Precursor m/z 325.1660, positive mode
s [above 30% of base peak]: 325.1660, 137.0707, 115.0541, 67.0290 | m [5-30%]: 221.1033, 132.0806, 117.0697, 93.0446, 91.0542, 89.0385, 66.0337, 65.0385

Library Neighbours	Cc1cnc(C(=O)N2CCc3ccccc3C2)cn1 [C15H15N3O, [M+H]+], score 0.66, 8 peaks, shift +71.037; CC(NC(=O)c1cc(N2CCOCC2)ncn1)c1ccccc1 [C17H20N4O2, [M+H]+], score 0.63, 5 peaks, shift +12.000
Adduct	[M+H]+
Formula	C18H20N4O2
Diagnostic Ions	91.0542 = benzyl/tropylium
Smiles	O=C(c1cc(N2CCOCC2)ncn1)N1CCc2ccccc2C1
Instrument	Orbitrap ID-X, MSn scans merged into one pseudo-MS2
Collision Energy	stepped or merged NCE 20/40/60
